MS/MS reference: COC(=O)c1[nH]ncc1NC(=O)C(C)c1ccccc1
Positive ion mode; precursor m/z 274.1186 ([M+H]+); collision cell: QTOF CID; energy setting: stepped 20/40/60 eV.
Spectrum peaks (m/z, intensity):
strong [>30%]: [105.0703 [C8H9+],110.0353 [C4H4N3O+]]
medium [5-30%]: [77.0392 [C6H5+],79.0545 [C6H7+],103.0547 [C8H7+],142.0618 [C5H8N3O2+],242.0930 [C13H12N3O2+]]
